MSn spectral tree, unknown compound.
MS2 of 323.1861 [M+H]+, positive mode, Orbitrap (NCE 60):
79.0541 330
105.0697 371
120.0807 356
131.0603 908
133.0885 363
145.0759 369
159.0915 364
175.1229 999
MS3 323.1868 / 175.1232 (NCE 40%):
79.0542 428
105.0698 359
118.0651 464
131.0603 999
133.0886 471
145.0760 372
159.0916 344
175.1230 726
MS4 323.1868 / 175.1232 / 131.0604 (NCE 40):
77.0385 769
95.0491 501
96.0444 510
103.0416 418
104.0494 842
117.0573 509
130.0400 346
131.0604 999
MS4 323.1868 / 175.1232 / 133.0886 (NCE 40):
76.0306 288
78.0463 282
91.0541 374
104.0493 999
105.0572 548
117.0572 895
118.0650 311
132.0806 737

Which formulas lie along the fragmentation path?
C19H23N4O+, minus C8H8N2O gives C11H15N2+, minus C3H8 gives C8H7N2+
C19H23N4O+, minus C8H8N2O gives C11H15N2+, minus C2H4N gives C9H11N+
Write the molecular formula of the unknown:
C19H22N4O
Resolved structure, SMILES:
c1(C)cc(C)n(N=Cc2ccc(N(CC)CC)cc2)c(=O)c1C#N
